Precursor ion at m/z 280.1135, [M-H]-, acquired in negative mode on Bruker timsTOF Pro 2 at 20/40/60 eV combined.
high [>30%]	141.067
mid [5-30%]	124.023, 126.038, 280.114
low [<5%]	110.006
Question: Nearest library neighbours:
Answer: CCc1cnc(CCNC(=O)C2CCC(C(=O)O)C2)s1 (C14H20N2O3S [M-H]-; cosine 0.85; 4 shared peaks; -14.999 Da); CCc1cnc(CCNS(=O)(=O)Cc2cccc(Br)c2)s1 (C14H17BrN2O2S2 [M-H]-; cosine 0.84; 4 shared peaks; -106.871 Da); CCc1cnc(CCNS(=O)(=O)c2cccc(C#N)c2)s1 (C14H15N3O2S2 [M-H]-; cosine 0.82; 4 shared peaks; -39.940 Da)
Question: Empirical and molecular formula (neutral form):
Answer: C13H19N3O2S
Question: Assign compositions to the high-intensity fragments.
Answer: 141.067 C6H9N2O2-, 126.038 C6H8NS-, 124.023 C6H6NS-, 110.006 C5H4NS-
Question: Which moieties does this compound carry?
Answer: amide, lactam, thiazole
Question: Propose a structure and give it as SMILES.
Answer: CCc1cnc(CCNC(=O)C2CCC(=O)N2C)s1
